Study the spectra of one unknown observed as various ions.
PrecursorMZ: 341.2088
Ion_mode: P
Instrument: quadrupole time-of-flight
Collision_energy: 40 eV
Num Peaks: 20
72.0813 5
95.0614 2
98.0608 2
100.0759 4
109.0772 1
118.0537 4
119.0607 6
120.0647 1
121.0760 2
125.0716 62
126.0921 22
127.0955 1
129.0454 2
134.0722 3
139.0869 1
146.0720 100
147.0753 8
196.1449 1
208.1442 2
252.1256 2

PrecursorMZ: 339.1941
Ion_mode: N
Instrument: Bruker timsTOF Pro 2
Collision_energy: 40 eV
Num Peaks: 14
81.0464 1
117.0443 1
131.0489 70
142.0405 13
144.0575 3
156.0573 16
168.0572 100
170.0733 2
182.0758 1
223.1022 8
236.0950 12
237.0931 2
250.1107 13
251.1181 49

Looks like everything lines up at 340.2015 from 341.2088 as [M+H]+; 340.2014 from 339.1941 as [M-H]- neutral.
formula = C18H24N6O
fragments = from the [M-H]- precursor, 250.1107 C14H12N5-, 236.0950 C13H10N5-, 168.0572 C10H6N3-, 156.0573 C9H6N3-, 144.0575 C8H6N3-
smiles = CCN1CCOC(CNc2nc3ccccc3[nH]2)C1c1ccnn1C
